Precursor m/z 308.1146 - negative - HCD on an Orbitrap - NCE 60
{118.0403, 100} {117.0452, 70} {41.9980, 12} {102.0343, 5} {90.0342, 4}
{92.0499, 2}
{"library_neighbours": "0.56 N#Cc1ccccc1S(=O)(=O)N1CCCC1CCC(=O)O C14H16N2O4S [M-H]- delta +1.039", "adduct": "[M-H]-", "candidate_formulas": "C12H20FNO7 (-1.6 ppm), C16H15N5O2 (-2.3 ppm), C10H20ClF4N3O (-4.0 ppm), C9H20FN7S2 (+4.2 ppm); 15 CHNOPSFCl formulas within 5 ppm", "formula": "C16H15N5O2", "smiles": "COc1ccccc1C=NNC(=O)Cn1nc2ccccc2n1"}
